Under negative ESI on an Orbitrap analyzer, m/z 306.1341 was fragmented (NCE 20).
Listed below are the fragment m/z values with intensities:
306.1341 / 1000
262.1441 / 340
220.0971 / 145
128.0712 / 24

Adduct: [M-H]-. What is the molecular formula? C16H21NO5. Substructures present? carboxylic acid; amide; methoxy; benzene ring. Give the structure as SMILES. C1COC(C)(C(=O)NCCc2ccc(C(=O)O)cc2OC)C1.
